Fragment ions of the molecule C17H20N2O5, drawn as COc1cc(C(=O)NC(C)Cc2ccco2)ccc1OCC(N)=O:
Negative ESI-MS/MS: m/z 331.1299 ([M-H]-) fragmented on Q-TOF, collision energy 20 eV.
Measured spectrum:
243.112	6% = C14H15N2O2-
243.121	8%
258.101	61% = C14H14N2O3-
273.127	36%
274.111	28% = C15H16NO4-
331.127	100% = C17H19N2O5-
CCS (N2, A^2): 187.0
